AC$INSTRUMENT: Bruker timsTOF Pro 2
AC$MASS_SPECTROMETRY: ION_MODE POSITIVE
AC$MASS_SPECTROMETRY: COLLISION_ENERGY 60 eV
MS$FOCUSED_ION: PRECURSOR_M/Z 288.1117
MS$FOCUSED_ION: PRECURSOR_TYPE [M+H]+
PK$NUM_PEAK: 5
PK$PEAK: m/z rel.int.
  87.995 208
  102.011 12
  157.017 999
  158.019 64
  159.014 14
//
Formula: C12H18ClN3O3
Smiles: COC1CN(C(=O)c2nn(C)c(C)c2Cl)CC1OC
Name: 4-chloro-3-[(3R,4S)-3,4-dimethoxypyrrolidine-1-carbonyl]-1,5-dimethyl-1H-pyrazole
